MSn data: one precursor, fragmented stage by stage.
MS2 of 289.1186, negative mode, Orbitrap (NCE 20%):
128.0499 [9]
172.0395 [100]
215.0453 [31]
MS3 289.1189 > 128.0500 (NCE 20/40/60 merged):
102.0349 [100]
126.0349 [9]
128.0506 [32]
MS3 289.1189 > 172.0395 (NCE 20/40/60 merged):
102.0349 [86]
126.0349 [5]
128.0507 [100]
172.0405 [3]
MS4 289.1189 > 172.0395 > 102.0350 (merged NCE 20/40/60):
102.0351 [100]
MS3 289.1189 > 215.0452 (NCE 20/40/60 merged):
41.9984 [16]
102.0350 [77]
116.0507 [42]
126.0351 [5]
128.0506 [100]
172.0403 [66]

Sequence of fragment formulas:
C15H17N2O4- -(C6H11NO4)-> C9H6N-
C15H17N2O4- -(C5H11NO2)-> C10H6NO2- -(C3H2O2)-> C7H4N-
C15H17N2O4- -(C4H10O)-> C11H7N2O3-
ADDUCT: [M-H]-
FORMULA: C15H18N2O4
CLASS: Organic acids and derivatives / Carboxylic acids and derivatives
SMILES: CC(C)(C)OC(=O)NC(Cc1ccc(C#N)cc1)C(=O)O
